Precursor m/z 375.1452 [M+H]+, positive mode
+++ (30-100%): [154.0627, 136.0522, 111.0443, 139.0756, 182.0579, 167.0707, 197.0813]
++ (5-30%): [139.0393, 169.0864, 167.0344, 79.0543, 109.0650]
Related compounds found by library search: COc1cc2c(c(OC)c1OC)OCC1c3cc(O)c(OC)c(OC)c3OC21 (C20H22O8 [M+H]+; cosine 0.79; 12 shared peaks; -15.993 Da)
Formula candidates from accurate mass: C21H18N4O3 (+0.1 ppm), C11H16F2N10O3 (+1.2 ppm), C12H27ClN4O5S (-3.1 ppm), C20H22O7 (+3.7 ppm), C18H24F2O4S (+4.2 ppm); 54 CHNOPSFCl formulas within 5 ppm
Determine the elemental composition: C20H22O7
Compound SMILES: COc1cc2c(cc1OC)C1Oc3c(cc(OC)c(OC)c3OC)C1CO2
Exam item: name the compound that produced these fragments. 2,3,8,9,10-pentamethoxy-6a,11a-dihydro-6H-[1]benzofuro[3,2-c]chromene
MS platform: Orbitrap ID-X
Energy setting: NCE 60
